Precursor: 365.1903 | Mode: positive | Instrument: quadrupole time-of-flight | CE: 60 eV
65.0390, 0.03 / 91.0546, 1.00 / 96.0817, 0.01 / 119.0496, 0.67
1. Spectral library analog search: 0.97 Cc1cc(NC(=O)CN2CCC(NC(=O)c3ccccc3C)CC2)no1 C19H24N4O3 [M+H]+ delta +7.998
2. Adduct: [M+H]+
3. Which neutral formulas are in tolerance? C27H24O (+0.8 ppm), C19H28N2O3S (+2.6 ppm), C17H27F3N2OS (+9.3 ppm); 56 CHNOPSFCl formulas within 10 ppm
4. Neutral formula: C19H28N2O3S
5. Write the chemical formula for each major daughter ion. 119.0496 C8H7O+; 91.0546 C7H7+; 65.0390 C5H5+
6. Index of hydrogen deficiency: 7
7. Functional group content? amide, sulfonamide, benzene ring
8. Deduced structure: Cc1cccc(C(=O)N2CCCC(N(C3CCC3)S(C)(=O)=O)CC2)c1
9. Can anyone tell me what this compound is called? N-cyclobutyl-N-[1-(3-methylbenzoyl)azepan-4-yl]methanesulfonamide
